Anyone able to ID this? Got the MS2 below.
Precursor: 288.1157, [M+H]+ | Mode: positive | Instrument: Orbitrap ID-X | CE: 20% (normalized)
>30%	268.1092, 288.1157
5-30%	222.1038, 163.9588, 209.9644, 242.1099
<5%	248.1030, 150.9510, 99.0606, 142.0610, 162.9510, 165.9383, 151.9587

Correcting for [M+H]+, the parent compound comes out at 288.1157 - 1.0073 = 287.1084 Da.
We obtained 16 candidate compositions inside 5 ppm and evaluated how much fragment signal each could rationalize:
C13H19FNO3P -0.8 ppm, 81%
C12H15F2N3O3 +1.0 ppm, 82%
C9H20Cl2FN5 +1.5 ppm, 76%
C10H17F4N3S +1.7 ppm, 69%
Peak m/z 142.0610 is consistent with C5H8N3O2+, a subformula of C12H15F2N3O3 but not of C13H19FNO3P.
Formula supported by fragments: C12H15F2N3O3, +1.0 ppm, RDBE 6.
Taking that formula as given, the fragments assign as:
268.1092 C12H15FN3O3+, loss of hydrogen fluoride (FH)
242.1099 C11H14F2N3O+, loss of formic acid (or H2O + CO) (CH2O2)
222.1038 C11H13FN3O+, loss of CH3FO2
Portions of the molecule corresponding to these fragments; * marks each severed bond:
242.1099 *Cn1cc(NC(=O)C2CCC(F)(F)CC2)cn1
This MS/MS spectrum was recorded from O=C(O)Cn1cc(NC(=O)C2CCC(F)(F)CC2)cn1, which has the formula C12H15F2N3O3.
